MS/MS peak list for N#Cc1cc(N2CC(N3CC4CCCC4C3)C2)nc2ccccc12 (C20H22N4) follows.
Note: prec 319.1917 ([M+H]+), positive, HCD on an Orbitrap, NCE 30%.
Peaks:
# m/z (Th);RelativeIntensity %
319.1917;29.7
210.1026;100.0
208.0870;14.8
182.0714;29.9
174.1277;32.7
172.1121;10.3
165.1386;2.4
150.1276;8.4
138.1275;2.5
136.1120;36.7
124.1119;73.7
91.0541;6.6
